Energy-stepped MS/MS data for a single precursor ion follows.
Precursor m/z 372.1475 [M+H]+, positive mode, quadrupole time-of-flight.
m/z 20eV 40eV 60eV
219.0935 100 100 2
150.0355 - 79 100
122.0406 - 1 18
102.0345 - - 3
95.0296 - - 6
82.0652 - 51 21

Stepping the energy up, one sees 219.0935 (C12H12FN2O+) lose its lead to 150.0355 (C8H5FNO+).
{"fragments": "219.0935 C12H12FN2O+, 150.0355 C8H5FNO+, 122.0406 C7H5FN+, 82.0652 C5H8N+", "formula": "C18H18FN5O3", "smiles": "O=C(NC1CC1)c1noc(C2CCCN2Cc2nc3cc(F)ccc3o2)n1", "name": "N-cyclopropyl-5-{1-[(5-fluoro-1,3-benzoxazol-2-yl)methyl]pyrrolidin-2-yl}-1,2,4-oxadiazole-3-carboxamide"}
